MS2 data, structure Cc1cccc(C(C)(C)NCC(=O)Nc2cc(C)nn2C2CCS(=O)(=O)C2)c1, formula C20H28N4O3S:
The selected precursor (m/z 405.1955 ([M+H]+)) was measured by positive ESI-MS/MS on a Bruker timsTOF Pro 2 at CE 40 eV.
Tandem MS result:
	Mz 93.0705; y 3
	Mz 98.0718; y 7
	Mz 105.0706; y 31
	Mz 133.1018; y 100
	Mz 155.0935; y 3
	Mz 216.0813; y 20
	Mz 228.0808; y 3
	Mz 273.1029; y 15
